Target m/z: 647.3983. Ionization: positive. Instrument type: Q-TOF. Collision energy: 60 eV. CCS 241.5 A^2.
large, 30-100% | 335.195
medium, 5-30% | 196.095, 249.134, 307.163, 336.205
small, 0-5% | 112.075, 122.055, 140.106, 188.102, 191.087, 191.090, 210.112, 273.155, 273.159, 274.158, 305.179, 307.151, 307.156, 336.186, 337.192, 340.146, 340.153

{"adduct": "[2M+Na]+", "formula": "C16H28N2O4", "fragments": "335.195 C16H28N2NaO4+, 307.163 C14H24N2NaO4+, 196.095 C8H15NNaO3+, 140.106 C8H14NO+", "smiles": "O=C(N1CCCC(OCCO)C1)C1(N2CCOCC2)CCC1"}
